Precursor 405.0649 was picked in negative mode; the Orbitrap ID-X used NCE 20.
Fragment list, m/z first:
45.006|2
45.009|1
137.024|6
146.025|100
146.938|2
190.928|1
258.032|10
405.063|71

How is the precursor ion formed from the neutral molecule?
[M-H]-
Monoisotopic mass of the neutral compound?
406.0720
Based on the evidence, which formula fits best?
C22H15ClN2O4
Any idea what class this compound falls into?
Anilides
Please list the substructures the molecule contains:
amide; imide; phenol; benzene ring; aryl chloride
Propose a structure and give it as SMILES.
O=C(Nc1ccc(Cl)cc1CN1C(=O)c2ccccc2C1=O)c1ccccc1O
Chemical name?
CPPHA
